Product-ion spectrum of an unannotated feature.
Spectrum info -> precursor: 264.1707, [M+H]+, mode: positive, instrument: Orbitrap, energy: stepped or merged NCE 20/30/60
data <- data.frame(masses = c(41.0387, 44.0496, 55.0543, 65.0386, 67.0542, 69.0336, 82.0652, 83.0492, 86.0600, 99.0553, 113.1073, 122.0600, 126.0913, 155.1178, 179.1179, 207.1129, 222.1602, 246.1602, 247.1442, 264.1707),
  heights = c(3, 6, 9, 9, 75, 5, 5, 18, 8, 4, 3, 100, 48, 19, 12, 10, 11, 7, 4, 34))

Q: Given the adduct [M+H]+, what is the neutral mass? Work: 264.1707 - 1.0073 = 263.1634 Da.
Considering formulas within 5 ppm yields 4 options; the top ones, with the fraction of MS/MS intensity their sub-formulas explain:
C14H21N3O2 +0.2 ppm, 100%
C7H21N9S -2.4 ppm, 31%
C11H22FN3O3 -4.2 ppm, 57%
Taking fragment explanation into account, C14H21N3O2 ranks highest (+0.2 ppm; RDBE 6).
The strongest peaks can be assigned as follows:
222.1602 C12H20N3O+, loss of C2H2O
207.1129 C11H15N2O2+, loss of C3H7N
179.1179 C10H15N2O+, loss of C4H7NO
155.1178 C8H15N2O+, loss of C6H7NO
126.0913 C7H12NO+, loss of C7H10N2O
122.0600 C7H8NO+, loss of C7H14N2O
83.0492 C5H7O+, loss of C9H15N3O
67.0542 C5H7+, loss of C9H15N3O2
55.0543 C4H7+, loss of C10H15N3O2
Possible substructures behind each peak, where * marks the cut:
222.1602 *NCCN(Cc1ncc(C2CC2)o1)C(*)(C)C
179.1179 *N(Cc1ncc(C2CC2)o1)C(*)(C)C
155.1178 *CN1CCNC(=O)CC1(C)C
126.0913 *CCNC(=O)CC(*)(C)C
Annotation: CC1(C)CC(=O)NCCN1Cc1ncc(C2CC2)o1, C14H21N3O2
